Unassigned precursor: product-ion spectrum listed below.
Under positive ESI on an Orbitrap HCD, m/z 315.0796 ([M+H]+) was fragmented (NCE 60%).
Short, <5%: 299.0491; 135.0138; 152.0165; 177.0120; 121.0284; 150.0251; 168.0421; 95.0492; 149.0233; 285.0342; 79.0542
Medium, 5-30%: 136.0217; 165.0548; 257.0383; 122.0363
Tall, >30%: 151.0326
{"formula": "C16H14N2O3S", "groups": "amide, methoxy, benzene ring, thiazole", "name": "N-(1,3-benzothiazol-6-yl)-2,3-dimethoxybenzamide", "smiles": "c1(OC)c(OC)cccc1C(=O)Nc1ccc2ncsc2c1"}
